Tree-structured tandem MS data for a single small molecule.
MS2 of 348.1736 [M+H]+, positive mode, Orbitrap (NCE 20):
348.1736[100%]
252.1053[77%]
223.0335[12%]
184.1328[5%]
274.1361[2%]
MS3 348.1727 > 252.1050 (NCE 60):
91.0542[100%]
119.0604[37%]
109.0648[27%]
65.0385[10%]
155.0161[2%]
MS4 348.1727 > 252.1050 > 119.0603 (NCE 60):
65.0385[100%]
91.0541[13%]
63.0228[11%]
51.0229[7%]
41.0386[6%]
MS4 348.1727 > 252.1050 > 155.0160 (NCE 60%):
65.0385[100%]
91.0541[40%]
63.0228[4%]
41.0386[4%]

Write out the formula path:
C18H26N3O2S+ -(C5H8N2)-> C13H18NO2S+ -(C6H11N)-> C7H7O2S+
{"formula": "C18H25N3O2S", "smiles": "CCc1nccn1CC1CCN(S(=O)(=O)c2ccc(C)cc2)CC1"}
